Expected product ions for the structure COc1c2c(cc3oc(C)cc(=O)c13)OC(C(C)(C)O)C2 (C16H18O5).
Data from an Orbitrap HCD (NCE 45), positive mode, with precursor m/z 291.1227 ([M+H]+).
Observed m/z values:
59.0488 (81, C3H7O+), 151.0383 (21), 189.0545 (33, C11H9O3+), 190.0620 (23, C11H10O3+), 191.0698 (72, C11H11O3+), 201.0543 (62, C12H9O3+), 202.0621 (24, C12H10O3+), 204.0415 (32, C11H8O4+), 205.0491 (212, C11H9O4+), 217.0493 (154, C12H9O4+), 218.0572 (152, C12H10O4+), 219.0649 (999, C12H11O4+), 233.0805 (51, C13H13O4+), 241.0857 (84, C15H13O3+), 243.0650 (654, C14H11O4+), 258.0886 (34, C15H14O4+), 273.1121 (111, C16H17O4+), 291.1227 (539, C16H19O5+)
